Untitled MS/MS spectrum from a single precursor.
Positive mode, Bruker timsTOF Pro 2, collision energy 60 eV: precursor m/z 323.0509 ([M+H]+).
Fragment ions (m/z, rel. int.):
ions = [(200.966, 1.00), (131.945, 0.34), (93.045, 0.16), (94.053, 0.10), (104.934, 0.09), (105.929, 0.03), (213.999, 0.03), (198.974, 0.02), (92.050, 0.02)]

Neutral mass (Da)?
322.0429
Elemental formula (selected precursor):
C13H16BrN4O+
Which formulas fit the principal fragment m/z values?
200.966 C6H6BrN2O+; 94.053 C5H6N2+; 93.045 C5H5N2+
What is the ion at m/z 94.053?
C5H6N2+
Neutral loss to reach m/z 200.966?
C7H10N2
Assigned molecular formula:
C13H15BrN4O
Rings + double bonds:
8
Structural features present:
amide; pyridine; pyrazole; aryl bromide
Compound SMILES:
Cc1ccc(N(C)C(=O)c2nn(C)c(C)c2Br)nc1
